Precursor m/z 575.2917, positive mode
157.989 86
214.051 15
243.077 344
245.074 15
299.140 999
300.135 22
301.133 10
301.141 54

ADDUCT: [2M+Na]+
FORMULA: C12H24N2O3S
FRAGMENTS: 299.140 C12H24N2NaO3S+; 157.989 C3H5NNaO3S+
SMILES: CC1CCN(C(=O)NCCS(=O)(=O)C(C)(C)C)C1
INSTRUMENT: Bruker timsTOF Pro 2
COLLISION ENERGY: 40 eV
CCS: 236.2
